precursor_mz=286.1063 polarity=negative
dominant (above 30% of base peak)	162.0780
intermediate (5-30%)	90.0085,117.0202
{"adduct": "[M-H]-", "neutral_mass": "287.1131", "candidate_formulas": "C10H22ClNO6 (0.0 ppm), C12H13N7O2 (+1.8 ppm), C11H17F4NO3 (-3.1 ppm), C11H23ClFNO2S (+4.8 ppm), C16H17NO4 (-7.6 ppm); 31 CHNOPSFCl formulas within 10 ppm", "formula": "C12H13N7O2", "precursor_ion": "C12H12N7O2-", "rdbe": "10", "smiles": "CN(C)c1ncnc2c1ncn2CC(=O)Nc1ccon1", "instrument": "Bruker timsTOF Pro 2", "collision_energy": "40 eV", "ccs": "179.2"}
